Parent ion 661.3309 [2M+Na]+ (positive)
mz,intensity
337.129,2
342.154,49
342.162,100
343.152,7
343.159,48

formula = C17H22FN3O2
instrument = Bruker timsTOF Pro 2
collision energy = 20 eV
ccs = 258.6
